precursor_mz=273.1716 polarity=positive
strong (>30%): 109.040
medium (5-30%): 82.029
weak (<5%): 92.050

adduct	[M+H]+
formula	C15H20N4O
precursor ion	C15H21N4O+
fragments	109.040 C5H5N2O+
smiles	Cc1ccnc(NC(=O)c2cnn(CC(C)C)c2C)c1
instrument	Bruker timsTOF Pro 2
collision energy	60 eV
ccs	169.9
